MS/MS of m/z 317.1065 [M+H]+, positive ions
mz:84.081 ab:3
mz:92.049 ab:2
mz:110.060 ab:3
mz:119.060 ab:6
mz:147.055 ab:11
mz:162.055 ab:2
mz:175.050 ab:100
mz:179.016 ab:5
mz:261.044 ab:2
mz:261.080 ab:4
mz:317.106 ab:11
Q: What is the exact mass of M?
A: 316.0994
Q: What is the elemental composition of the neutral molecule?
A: C15H16N4O2S
Q: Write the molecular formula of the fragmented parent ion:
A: C15H17N4O2S+
Q: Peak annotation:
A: 261.080 C12H13N4OS+
Q: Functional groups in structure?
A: benzene ring
Q: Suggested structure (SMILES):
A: CCCCc1nnc2sc(-c3ccc4c(c3)OCCO4)nn12
Q: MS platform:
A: Orbitrap ID-X
Q: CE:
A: NCE 45
